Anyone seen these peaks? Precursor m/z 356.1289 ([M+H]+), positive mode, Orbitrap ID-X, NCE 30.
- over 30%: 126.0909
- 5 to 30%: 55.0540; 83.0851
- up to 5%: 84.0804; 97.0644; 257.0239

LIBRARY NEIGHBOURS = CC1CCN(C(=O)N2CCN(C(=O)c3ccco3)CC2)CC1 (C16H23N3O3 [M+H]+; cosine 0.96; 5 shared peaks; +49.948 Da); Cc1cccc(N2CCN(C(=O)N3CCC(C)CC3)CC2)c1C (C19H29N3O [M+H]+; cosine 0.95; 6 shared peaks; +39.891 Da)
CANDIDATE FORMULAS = C18H20F3NOS (-0.4 ppm), C17H23Cl2N3O (-0.5 ppm), C12H20ClF2N5O3 (-1.8 ppm), C15H22ClN5OS (-4.9 ppm); 41 CHNOPSFCl formulas within 5 ppm
FORMULA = C17H23Cl2N3O
SMILES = CC1CCN(C(=O)N2CCN(c3cc(Cl)ccc3Cl)CC2)CC1
NAME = 4-(2,5-dichlorophenyl)piperazinyl 4-methylpiperidyl ketone
